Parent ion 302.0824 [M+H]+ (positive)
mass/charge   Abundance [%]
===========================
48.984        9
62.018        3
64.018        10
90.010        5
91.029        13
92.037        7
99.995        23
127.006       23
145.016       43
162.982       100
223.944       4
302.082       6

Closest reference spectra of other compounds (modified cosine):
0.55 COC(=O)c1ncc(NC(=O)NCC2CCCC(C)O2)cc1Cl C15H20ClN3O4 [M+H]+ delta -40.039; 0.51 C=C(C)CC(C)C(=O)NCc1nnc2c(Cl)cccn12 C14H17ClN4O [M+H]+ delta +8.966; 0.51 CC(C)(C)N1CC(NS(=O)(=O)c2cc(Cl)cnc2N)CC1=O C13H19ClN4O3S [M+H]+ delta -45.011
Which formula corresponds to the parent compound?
C13H17Cl2N3O
What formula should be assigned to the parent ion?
C13H18Cl2N3O+
Note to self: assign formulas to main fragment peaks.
162.982 C5H5Cl2N2+; 127.006 C5H4ClN2+; 92.037 C5H4N2+; 91.029 C5H3N2+; 64.018 C4H2N+
Can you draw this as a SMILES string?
O=C(Nc1cc(Cl)nc(Cl)c1)NC1CCCCCC1
MS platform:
Orbitrap ID-X, MSn scans merged into one pseudo-MS2
Energy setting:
NCE 20/30/40/60 merged
